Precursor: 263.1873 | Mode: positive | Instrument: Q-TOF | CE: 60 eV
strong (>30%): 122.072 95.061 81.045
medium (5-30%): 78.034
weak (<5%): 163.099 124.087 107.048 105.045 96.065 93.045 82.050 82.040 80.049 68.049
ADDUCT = [M+H]+
FORMULA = C14H22N4O
SMILES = C(=O)(c1cc(C)nc(NC)n1)N(C)C(C)C1(C)CC1
NAME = N,6-dimethyl-2-(methylamino)-N-[1-(1-methylcyclopropyl)ethyl]pyrimidine-4-carboxamide
